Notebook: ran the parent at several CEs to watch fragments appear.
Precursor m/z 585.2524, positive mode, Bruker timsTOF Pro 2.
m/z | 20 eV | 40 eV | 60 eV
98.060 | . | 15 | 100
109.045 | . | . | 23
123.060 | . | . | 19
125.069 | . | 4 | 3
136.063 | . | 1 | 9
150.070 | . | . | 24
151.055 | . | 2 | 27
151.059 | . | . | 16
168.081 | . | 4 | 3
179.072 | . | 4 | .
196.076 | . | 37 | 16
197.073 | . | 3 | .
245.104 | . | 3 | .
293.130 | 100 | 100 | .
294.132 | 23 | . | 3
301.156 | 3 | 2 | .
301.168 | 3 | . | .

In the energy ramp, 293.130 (C15H18FN2O3+) starts as the base peak and 98.060 (C5H8NO+) ends as it.
Name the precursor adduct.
[2M+H]+
Major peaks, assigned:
293.130 C15H18FN2O3+; 196.076 C13H10NO+; 151.055 C9H8FO+; 150.070 C9H9FN+; 123.060 C8H8F+; 109.045 C7H6F+; 98.060 C5H8NO+
Deduce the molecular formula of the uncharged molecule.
C15H17FN2O3
Q: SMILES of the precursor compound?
CN1C(=O)CCC1C(=O)NC1(c2ccccc2F)COC1
